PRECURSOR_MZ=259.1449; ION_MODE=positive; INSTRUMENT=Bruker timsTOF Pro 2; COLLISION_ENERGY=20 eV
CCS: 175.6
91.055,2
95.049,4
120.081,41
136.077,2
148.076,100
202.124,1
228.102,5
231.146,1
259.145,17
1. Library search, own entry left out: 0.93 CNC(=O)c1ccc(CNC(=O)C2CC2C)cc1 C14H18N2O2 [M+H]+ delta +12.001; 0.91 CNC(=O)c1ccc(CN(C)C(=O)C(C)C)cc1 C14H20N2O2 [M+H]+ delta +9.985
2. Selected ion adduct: [M+H-H2O]+
3. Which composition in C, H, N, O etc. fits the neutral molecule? C15H20N2O3
4. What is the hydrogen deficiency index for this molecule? 7
5. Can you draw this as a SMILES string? CNC(=O)c1ccc(CNC(=O)C2CC(C)(O)C2)cc1
